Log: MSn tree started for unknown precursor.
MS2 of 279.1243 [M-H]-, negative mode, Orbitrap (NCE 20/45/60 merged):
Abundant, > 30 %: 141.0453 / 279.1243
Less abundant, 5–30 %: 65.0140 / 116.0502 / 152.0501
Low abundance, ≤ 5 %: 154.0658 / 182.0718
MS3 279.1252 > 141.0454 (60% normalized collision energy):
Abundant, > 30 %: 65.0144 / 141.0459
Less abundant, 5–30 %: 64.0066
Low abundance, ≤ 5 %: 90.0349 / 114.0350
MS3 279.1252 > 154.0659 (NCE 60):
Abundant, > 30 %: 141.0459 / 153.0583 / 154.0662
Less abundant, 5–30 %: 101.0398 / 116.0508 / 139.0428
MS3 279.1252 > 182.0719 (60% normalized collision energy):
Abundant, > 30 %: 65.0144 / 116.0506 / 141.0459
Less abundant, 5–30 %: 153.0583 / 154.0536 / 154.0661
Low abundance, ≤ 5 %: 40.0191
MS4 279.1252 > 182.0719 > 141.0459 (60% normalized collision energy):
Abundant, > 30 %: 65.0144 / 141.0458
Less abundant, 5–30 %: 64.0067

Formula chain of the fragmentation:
C16H15N4O- -(C5H7NO)-> C11H8N3- -(C2H3N)-> C9H5N2-
- Identify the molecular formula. C16H16N4O
- Structure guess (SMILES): O=C(NCC1CC1)c1cc(-c2c[nH]c3ccccc23)n[nH]1
